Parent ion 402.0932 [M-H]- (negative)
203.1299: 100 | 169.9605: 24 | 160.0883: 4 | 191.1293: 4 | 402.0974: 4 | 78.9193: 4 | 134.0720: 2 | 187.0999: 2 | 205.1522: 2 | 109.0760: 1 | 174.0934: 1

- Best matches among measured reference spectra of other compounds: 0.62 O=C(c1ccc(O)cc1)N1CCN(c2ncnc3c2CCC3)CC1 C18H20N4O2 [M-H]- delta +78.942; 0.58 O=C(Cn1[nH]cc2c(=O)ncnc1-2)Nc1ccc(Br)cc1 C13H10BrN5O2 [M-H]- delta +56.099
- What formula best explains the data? C18H22BrN5O
- Major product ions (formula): 203.1299 C11H15N4-; 191.1293 C10H15N4-; 169.9605 C6H5BrN-; 160.0883 C9H10N3-; 78.9193 Br-
- Structure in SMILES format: C1CN(CC(=O)Nc2ccc(Br)cc2)CCC1c1n[nH]c(C2CC2)n1
- MS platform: Bruker timsTOF Pro 2
- Collision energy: 40 eV
- CCS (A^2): 191.4
